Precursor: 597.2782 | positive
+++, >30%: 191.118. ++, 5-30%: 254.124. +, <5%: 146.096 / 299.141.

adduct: [2M+H]+
formula: C14H22N2O3S
fragments: 191.118 C11H15N2O+
groups: amide, sulfone, aniline nitrogen, benzene ring
smiles: CCC(Nc1ccc(CS(=O)(=O)C(C)C)cc1)C(N)=O
instrument: Bruker timsTOF Pro 2
collision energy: 40 eV
ccs: 227.7
